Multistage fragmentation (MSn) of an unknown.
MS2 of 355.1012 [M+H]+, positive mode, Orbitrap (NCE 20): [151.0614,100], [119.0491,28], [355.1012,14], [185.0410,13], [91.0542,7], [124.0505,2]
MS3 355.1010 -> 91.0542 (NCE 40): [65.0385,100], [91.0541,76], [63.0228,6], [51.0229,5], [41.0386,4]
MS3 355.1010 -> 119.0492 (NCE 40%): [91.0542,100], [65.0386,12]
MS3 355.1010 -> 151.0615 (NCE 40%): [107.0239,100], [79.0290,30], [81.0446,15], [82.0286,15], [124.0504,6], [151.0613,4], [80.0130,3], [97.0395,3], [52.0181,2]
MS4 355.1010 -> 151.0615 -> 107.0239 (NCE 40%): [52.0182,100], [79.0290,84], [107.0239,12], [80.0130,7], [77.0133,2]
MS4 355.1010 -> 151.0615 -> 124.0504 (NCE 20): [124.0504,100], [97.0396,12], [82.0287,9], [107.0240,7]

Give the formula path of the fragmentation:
C15H14F3N4O3+ -(C8H7F3N4O3)-> C7H7+
C15H14F3N4O3+ -(C7H7F3N4O2)-> C8H7O+
C15H14F3N4O3+ -(C9H7F3O2)-> C6H7N4O+ -(CH4N2)-> C5H3N2O+
C15H14F3N4O3+ -(C9H7F3O2)-> C6H7N4O+ -(CHN)-> C5H6N3O+
What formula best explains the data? C15H13F3N4O3
2D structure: c1cccc(OC(F)(F)F)c1C(CO)Nc1ncnc2onc(C)c12
What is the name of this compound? 2-({3-methyl-[1,2]oxazolo[5,4-d]pyrimidin-4-yl}amino)-2-[2-(trifluoromethoxy)phenyl]ethan-1-ol
